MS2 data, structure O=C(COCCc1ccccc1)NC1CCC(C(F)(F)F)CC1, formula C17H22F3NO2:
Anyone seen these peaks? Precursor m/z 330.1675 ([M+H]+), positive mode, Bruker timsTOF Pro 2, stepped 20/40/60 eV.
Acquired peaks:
```
77.0385 <12> "C6H5+",
79.0541 <11> "C6H7+",
103.0544 <10> "C8H7+",
105.0703 <100> "C8H9+",
330.1680 <5> "C17H23F3NO2+"
```
Collision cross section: 176.4
